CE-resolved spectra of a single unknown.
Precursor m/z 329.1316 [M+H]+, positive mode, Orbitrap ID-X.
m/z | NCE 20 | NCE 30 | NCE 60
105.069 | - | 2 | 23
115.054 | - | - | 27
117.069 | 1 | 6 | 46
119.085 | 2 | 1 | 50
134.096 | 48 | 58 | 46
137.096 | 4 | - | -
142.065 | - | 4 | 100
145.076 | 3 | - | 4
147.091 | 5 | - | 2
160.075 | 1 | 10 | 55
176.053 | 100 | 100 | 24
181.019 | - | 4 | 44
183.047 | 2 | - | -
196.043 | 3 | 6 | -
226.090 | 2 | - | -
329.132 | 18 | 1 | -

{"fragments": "181.019 C8H7NO2S+; 176.053 C10H10NS+; 134.096 C9H12N+; 119.085 C9H11+; 117.069 C9H9+; 115.054 C9H7+; 105.069 C8H9+", "formula": "C18H20N2O2S", "smiles": "COc1ccc(OC)c(NC(=S)N2CCc3ccccc3C2)c1", "name": "N-(2,5-dimethoxyphenyl)-3,4-dihydro-2(1H)-isoquinolinecarbothioamide"}
